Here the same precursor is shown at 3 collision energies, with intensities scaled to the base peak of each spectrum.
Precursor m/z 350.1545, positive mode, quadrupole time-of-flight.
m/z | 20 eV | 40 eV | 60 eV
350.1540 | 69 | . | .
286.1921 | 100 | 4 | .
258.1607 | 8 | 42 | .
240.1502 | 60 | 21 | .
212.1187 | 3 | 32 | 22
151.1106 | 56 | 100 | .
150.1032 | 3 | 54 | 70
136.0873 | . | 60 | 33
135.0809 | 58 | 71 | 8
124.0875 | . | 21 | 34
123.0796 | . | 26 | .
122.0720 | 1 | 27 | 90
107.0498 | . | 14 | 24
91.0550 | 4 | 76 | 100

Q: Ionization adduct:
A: [M+H]+
Q: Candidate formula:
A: C17H23N3O3S
Q: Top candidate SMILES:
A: C1CC(c2nnc(CS(=O)(=O)Cc3ccccc3OCC)n2C)C1
Q: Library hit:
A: 3-cyclobutyl-5-{[(2-ethoxyphenyl)methanesulfonyl]methyl}-4-methyl-4H-1,2,4-triazole
